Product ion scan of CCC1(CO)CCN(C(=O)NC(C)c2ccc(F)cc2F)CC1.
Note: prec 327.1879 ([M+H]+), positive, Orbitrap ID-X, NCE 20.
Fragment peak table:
S [> 30 %]: 327.1862 [C17H25F2N2O2+], 144.1378 [C8H18NO+]
M [5–30 %]: 187.1438 [C9H19N2O2+], 170.1171 [C9H16NO2+]
W [≤ 5 %]: 141.0505 [C8H7F2+], 126.1271 [C8H16N+], 123.0601 [C8H8F+], 91.0538 [C7H7+]
